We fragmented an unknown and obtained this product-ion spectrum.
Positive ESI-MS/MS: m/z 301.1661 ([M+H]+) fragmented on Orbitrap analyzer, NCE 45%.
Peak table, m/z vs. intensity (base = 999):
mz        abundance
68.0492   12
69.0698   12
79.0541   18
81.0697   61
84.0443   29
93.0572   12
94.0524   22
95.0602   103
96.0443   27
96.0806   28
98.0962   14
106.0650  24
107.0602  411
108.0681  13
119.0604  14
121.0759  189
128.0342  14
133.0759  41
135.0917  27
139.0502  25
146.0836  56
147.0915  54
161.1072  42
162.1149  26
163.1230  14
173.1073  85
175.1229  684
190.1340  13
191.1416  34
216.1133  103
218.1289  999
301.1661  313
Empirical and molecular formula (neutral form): C16H20N4O2. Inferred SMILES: O=C(NCC1CCN(c2ccccn2)CC1)c1cc(C)on1.
